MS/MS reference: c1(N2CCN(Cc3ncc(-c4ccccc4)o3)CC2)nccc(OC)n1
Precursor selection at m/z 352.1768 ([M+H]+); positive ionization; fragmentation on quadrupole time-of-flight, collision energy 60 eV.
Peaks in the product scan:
# m/e Abund
1 103.0547 100
2 178.0981 49
3 152.0824 29
4 109.0400 17
5 77.0385 15
6 105.0339 15
7 82.0651 7
8 95.0608 7
CCS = 190.8
